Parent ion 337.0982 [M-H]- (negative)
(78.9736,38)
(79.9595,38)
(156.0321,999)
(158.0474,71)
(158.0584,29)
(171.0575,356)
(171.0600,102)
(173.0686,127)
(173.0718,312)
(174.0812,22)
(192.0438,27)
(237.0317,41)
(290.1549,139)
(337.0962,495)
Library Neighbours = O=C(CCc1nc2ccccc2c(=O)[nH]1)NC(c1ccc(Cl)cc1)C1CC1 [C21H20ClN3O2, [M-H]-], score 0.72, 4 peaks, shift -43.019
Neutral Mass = 338.1049
Candidate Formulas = C14H18N4O4S (+1.8 ppm), C15H19FN4S2 (+5.8 ppm), C12H21ClFN4O2P (-5.9 ppm), C14H21ClF2N2OS (+7.0 ppm); 82 CHNOPSFCl formulas within 10 ppm
Formula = C14H18N4O4S
Precursor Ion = C14H17N4O4S-
Fragments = 173.0718 C10H9N2O-, 171.0575 C10H7N2O-
Smiles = c1ccc(OC)c(-n2cc(S(=O)(=O)N(C)C(C)C(N)=O)cn2)c1
Instrument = Bruker timsTOF Pro 2
Collision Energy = stepped 20/40/60 eV
Ccs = 175.9
